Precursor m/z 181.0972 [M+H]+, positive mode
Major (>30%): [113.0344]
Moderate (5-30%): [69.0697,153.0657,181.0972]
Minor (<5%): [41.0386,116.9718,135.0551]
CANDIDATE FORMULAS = C9H12N2O2 (+0.3 ppm)
FORMULA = C9H12N2O2
GROUPS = carboxylic acid; pyrazole
SMILES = O=C(O)c1cnn(C2CCCC2)c1
INSTRUMENT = Orbitrap ID-X
COLLISION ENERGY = NCE 20
